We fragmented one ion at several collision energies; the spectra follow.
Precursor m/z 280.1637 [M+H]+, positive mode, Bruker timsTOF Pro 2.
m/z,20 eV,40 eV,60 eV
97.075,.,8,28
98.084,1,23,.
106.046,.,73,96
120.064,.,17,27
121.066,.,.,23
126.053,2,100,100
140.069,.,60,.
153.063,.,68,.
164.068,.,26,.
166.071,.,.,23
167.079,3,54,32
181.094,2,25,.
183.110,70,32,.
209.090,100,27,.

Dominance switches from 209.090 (C8H12F3N2O+) to 126.053 (C4H7F3N+) across the collision energy range.
Fragments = 209.090 C8H12F3N2O+, 183.110 C7H14F3N2+, 181.094 C7H12F3N2+, 167.079 C6H10F3N2+, 166.071 C6H9F3N2+, 164.068 C7H9F3N+, 153.063 C5H8F3N2+, 140.069 C5H9F3N+
Formula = C12H20F3N3O
Smiles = CC1CC1NC(=O)N1CCN(CC(F)(F)F)C(C)C1
